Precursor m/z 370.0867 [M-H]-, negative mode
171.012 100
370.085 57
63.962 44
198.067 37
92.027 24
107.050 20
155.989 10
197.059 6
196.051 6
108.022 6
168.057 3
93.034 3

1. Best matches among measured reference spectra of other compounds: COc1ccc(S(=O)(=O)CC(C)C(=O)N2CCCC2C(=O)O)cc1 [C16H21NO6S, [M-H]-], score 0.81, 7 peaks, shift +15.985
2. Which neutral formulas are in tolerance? C18H17N3O4S (0.0 ppm), C16H19FNO6P (+1.5 ppm), C10H21N5O6S2 (+1.8 ppm), C12H20Cl2F5N3 (-4.0 ppm), C10H22Cl2F3N5S (+4.0 ppm); 67 CHNOPSFCl formulas within 5 ppm
3. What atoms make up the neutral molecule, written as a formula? C18H17N3O4S
4. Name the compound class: Benzenoids > Benzene and substituted derivatives > Benzenesulfonamides
5. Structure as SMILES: COc1ccc(S(=O)(=O)Nc2cccnc2Nc2ccc(O)cc2)cc1
6. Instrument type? Orbitrap ID-X, MSn scans merged into one pseudo-MS2
7. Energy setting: stepped or merged NCE 20/30/40/60
